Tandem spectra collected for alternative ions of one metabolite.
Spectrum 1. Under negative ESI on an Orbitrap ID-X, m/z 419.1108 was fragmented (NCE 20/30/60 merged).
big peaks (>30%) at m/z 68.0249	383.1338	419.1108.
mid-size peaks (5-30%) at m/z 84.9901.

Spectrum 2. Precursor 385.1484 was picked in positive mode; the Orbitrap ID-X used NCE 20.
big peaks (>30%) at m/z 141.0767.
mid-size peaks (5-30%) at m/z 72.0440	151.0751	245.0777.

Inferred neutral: 384.1414 from 419.1108 as [M+Cl]-; 384.1411 from 385.1484 as [M+H]+
Q: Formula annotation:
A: C17H19F3N4O3
Q: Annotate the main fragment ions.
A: from the [M+H]+ precursor, 141.0767 C5H9N4O+, 72.0440 C3H6NO+
Q: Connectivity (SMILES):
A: O=C(CCn1ccnn1)NC1(c2cccc(OC(F)(F)F)c2)CCOCC1
